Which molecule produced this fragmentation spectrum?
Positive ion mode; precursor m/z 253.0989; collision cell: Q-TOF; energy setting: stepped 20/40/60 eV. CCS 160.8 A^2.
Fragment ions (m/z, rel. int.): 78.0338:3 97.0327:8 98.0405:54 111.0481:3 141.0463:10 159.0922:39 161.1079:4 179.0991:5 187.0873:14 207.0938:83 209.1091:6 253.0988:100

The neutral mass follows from [M+H]+ as 253.0989 - 1.0073 = 252.0916 Da.
Formula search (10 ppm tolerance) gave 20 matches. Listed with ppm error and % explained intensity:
C12H13FN2O3 +2.4 ppm, 100%
C6H14FN6O2P +6.5 ppm, 100%
C10H10F2N6 -7.4 ppm, 95%
Candidate C12H13FN2O3 preferred (+2.4 ppm, RDBE 7); candidates such as C6H14FN6O2P achieve the same coverage only with more heteroatom kinds.
So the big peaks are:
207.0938 C11H12FN2O+, loss of formic acid (or H2O + CO) (CH2O2)
159.0922 C10H11N2+, loss of C2H3FO3
141.0463 C6H6FN2O+, loss of C6H8O2
98.0405 C5H5FN+, loss of C7H9NO3
97.0327 C5H4FN+, loss of C7H10NO3
Parts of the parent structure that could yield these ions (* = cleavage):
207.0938 *C1(NC(=O)c2ccncc2F)CCCC1
141.0463 *NC(=O)c1ccncc1F
98.0405 *c1ccncc1F
97.0327 *c1ccncc1F
Solution: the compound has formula C12H13FN2O3 and SMILES O=C(NC1(C(=O)O)CCCC1)c1ccncc1F.
